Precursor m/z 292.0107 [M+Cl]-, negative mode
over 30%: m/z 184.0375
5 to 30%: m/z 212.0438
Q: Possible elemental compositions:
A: C10H6F3N3O2 (+0.3 ppm), C9H17Cl2NOS (+2.0 ppm), C5H7ClF3N7 (+3.7 ppm), C13H8FN3S (-3.9 ppm), C13H5F2N3O (+4.8 ppm); 16 CHNOPSFCl formulas within 5 ppm
Q: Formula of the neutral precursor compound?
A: C10H6F3N3O2
Q: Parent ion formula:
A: C10H6ClF3N3O2-
Q: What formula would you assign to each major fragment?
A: 212.0438 C9H5F3N3-
Q: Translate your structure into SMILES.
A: O=C(O)c1cn(-c2cccc(C(F)(F)F)c2)nn1
Q: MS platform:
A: Orbitrap ID-X
Q: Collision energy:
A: NCE 20
